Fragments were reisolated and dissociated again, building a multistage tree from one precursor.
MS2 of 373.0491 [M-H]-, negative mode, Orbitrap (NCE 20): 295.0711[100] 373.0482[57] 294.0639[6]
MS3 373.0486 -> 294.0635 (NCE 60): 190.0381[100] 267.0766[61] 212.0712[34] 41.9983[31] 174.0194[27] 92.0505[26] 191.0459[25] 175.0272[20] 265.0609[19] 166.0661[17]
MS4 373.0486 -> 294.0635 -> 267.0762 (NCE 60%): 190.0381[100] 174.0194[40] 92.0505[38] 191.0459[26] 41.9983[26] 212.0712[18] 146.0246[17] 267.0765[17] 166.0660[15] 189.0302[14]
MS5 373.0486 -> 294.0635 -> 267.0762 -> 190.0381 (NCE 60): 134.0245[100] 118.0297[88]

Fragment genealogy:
C17H13N2O6S- -(CH3O2S)-> C16H10N2O4-
Q: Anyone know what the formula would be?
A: C17H14N2O6S
Q: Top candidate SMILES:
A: CS(=O)(=O)Nc1cc2occ(NC=O)c(=O)c2cc1Oc1ccccc1
Q: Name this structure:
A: Iguratimod
